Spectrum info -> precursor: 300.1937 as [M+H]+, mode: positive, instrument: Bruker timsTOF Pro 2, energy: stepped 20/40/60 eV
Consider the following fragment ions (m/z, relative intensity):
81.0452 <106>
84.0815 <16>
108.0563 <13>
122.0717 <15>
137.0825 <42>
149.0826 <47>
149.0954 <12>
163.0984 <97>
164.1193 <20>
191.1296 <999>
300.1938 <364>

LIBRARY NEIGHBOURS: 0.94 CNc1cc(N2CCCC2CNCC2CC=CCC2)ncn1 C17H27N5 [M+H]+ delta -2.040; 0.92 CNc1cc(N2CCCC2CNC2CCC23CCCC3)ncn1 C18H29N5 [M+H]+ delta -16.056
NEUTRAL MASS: 299.1858
FORMULA: C15H21N7
FRAGMENTS: 191.1296 C10H15N4+, 163.0984 C8H11N4+, 149.0826 C7H9N4+, 137.0825 C6H9N4+, 81.0452 C4H5N2+
SMILES: CNc1cc(N2CCCC2CNc2ccnc(C)n2)ncn1
